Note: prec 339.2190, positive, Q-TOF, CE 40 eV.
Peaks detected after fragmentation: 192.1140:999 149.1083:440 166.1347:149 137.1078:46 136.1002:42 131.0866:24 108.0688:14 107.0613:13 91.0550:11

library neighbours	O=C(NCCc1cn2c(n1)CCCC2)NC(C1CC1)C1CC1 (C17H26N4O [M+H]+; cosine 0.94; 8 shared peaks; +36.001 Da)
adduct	[M+H]+
formula	C20H26N4O
smiles	O=C(NCCc1cn2c(n1)CCCC2)NCC1CC1c1ccccc1
name	1-(2-{5H,6H,7H,8H-imidazo[1,2-a]pyridin-2-yl}ethyl)-3-[(2-phenylcyclopropyl)methyl]urea
